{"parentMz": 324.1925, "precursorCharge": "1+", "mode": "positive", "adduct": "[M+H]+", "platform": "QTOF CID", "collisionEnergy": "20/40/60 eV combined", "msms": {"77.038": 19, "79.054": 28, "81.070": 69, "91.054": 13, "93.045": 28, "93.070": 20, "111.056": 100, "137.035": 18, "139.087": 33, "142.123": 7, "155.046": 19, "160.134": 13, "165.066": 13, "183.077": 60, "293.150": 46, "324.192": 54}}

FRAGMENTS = 183.077 C8H11N2O3+; 111.056 C5H7N2O+; 81.070 C6H9+
FORMULA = C16H25N3O4
GROUPS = alcohol, urea, pyridine
SMILES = CCOc1ncccc1NC(=O)N(C)C1(CCO)CCOCC1
